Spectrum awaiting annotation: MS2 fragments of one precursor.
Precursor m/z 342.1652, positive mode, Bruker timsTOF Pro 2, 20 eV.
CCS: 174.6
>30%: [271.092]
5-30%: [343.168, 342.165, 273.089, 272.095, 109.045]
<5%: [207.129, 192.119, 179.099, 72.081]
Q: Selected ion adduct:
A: [M+H]+
Q: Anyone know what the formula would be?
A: C16H24FN3O2S
Q: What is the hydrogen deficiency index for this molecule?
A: 6
Q: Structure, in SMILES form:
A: O=S(=O)(NC1CCN(Cc2ccccc2F)CC1)N1CCCC1
